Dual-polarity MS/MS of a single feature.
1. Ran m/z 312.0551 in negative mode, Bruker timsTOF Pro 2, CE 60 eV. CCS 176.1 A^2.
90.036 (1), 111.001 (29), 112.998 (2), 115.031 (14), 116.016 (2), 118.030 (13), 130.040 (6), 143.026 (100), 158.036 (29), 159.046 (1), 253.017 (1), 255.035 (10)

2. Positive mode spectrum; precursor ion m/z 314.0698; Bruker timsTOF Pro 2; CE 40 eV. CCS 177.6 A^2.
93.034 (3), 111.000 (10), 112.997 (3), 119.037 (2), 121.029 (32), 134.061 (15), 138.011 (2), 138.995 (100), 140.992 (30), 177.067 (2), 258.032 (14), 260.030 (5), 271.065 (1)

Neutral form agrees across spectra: 313.0624 from 312.0551 as [M-H]-; 313.0625 from 314.0698 as [M+H]+.
Molecular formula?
C16H12ClN3O2
Fragment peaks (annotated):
from the [M-H]- precursor, 158.036 C8H4N3O-, 143.026 C8H3N2O-, 118.030 C7H4NO-, 115.031 C7H3N2-, 111.001 C6H4Cl-
Proposed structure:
Cc1nnc(-c2ccc(NC(=O)c3ccc(Cl)cc3)cc2)o1
